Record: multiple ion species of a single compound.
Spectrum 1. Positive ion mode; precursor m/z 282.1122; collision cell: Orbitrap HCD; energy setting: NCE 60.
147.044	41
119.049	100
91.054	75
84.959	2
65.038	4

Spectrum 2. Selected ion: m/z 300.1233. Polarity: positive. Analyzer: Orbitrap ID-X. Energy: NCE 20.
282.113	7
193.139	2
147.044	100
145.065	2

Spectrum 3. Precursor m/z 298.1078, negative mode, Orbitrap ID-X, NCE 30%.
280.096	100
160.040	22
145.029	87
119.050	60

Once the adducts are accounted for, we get 299.1155 from 282.1122 as [M+H-H2O]+, 299.1160 from 300.1233 as [M+H]+, 299.1151 from 298.1078 as [M-H]-.
State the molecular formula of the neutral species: C17H17NO4
Major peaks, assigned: from the [M+H]+ precursor, 282.113 C17H16NO3+, 147.044 C9H7O2+
Elucidated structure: Oc1ccc(C=CC(=O)NCC(O)c2ccc(O)cc2)cc1
Annotated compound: N-trans-p-Coumaroyloctopamine
